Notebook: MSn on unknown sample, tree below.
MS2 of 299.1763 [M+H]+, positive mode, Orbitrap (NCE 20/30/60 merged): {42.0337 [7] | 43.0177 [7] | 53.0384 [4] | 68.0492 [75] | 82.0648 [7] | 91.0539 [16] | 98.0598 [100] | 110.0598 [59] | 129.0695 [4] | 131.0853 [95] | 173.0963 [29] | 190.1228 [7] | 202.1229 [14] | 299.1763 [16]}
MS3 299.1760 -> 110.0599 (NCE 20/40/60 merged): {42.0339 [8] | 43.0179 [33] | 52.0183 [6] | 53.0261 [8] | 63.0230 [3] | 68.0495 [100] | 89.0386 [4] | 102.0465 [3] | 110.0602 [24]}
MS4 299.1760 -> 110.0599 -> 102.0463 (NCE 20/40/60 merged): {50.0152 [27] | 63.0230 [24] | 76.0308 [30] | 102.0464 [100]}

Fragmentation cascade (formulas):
C18H23N2O2+ -(C12H15NO)-> C6H8NO+
- Proposed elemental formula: C18H22N2O2
- SMILES: Cc1noc(C)c1CNC(=O)CC1CCCc2ccccc21
